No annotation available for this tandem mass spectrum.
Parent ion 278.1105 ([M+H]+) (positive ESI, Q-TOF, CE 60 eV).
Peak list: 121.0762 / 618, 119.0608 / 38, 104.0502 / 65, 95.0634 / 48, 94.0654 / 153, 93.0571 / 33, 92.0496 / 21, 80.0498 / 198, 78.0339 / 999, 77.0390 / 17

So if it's [M+H]+, the molecule itself is 278.1105 - 1.0073 = 277.1032 Da.
There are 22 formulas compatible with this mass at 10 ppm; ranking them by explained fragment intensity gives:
C14H13F2N3O +2.0 ppm, 100%
C11H14F3N3O2 -2.1 ppm, 100%
C12H18F2NO2P -4.0 ppm, 100%
C14H16FN3S -6.0 ppm, 100%
Same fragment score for C14H13F2N3O and C11H14F3N3O2; reported formula C14H13F2N3O (error +2.0 ppm, RDBE 9).
Explaining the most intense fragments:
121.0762 C7H9N2+, loss of C7H5F2NO
119.0608 C7H7N2+, loss of C7H7F2NO
80.0498 C5H6N+, loss of C9H8F2N2O
78.0339 C5H4N+, loss of C9H10F2N2O
Identified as CN(CC(=O)Nc1cc(F)cc(F)c1)c1ccccn1 (molecular formula C14H13F2N3O).
